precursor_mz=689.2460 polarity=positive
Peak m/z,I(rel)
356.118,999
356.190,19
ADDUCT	[2M+Na]+
NEUTRAL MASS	333.1289
FORMULA	C17H17F2N3O2
FRAGMENTS	356.118 C17H17F2N3NaO2+
INSTRUMENT	Bruker timsTOF Pro 2
COLLISION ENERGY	20/40/60 eV combined
CCS	247.7
